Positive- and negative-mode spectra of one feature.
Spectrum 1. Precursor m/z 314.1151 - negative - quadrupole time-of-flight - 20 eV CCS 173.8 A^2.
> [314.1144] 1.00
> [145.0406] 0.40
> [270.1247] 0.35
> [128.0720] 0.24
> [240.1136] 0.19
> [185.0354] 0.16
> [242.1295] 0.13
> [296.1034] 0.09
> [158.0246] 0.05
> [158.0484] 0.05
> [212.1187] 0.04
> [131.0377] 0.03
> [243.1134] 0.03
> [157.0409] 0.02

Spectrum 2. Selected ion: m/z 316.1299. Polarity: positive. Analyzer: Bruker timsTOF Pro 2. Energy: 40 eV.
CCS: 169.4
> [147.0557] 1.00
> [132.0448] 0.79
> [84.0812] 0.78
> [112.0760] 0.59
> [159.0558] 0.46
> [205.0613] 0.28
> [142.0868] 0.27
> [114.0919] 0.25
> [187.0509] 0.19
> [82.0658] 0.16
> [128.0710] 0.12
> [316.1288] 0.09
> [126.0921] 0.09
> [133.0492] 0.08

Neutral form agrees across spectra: 315.1224 from 314.1151 as [M-H]-; 315.1226 from 316.1299 as [M+H]+.
Formula	C16H17N3O4
Fragments	from the [M-H]- precursor, 270.1247 C15H16N3O2-, 240.1136 C14H14N3O-, 185.0354 C10H5N2O2-, 145.0406 C8H5N2O-, 128.0720 C6H10NO2-
Smiles	O=C(O)C1CCCCN1C(=O)Cn1ncc(=O)c2ccccc21
